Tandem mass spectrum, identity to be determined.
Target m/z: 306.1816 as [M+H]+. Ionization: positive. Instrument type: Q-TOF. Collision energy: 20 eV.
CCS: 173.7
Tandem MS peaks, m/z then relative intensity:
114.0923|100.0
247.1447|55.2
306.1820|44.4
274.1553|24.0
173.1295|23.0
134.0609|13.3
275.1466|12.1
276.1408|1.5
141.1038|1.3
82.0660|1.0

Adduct [M+H]+ -> M = 306.1816 - 1.0073 = 305.1743 Da
Tolerance 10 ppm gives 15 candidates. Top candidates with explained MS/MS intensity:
C9H23N9OS -1.0 ppm, 88%
C16H23N3O3 +1.3 ppm, 94%
C13H24FN3O4 -2.5 ppm, 88%
C11H24ClN7O +4.1 ppm, 88%
C10H24N7O2P +4.6 ppm, 88%
C16H23N3O3 explains the most fragment signal, so it is taken as the formula (+1.3 ppm, 7 rings plus double bonds).
Here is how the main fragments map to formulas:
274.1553 C15H20N3O2+, loss of methanol (CH4O)
247.1447 C14H19N2O2+, loss of C2H5NO
173.1295 C8H17N2O2+, loss of C8H7NO
134.0609 C8H8NO+, loss of C8H16N2O2
114.0923 C6H12NO+, loss of C10H12N2O2
Fragment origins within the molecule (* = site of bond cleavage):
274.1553 *CC1(C(=O)NC)CCCN1C(=O)Cc1ccc(C)nc1
247.1447 *C1(COC)CCCN1C(=O)Cc1ccc(C)nc1
173.1295 *N1CCCC1(COC)C(=O)NC
134.0609 *C(=O)Cc1ccc(C)nc1
Spectrum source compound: CNC(=O)C1(COC)CCCN1C(=O)Cc1ccc(C)nc1, C16H23N3O3.
